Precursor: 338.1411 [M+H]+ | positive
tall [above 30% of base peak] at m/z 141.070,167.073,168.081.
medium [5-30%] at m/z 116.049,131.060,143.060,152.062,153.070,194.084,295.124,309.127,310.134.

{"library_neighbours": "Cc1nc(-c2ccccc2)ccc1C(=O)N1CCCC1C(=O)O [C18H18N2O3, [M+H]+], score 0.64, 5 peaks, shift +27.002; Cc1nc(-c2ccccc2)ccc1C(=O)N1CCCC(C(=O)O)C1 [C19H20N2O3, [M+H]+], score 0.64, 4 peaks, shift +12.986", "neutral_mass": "337.1327", "formula": "C21H15N5", "rdbe": "17", "smiles": "c1ccc(-c2ccc(-n3nnnc3-c3c[nH]c4ccccc34)cc2)cc1", "instrument": "Orbitrap ID-X", "collision_energy": "NCE 60"}
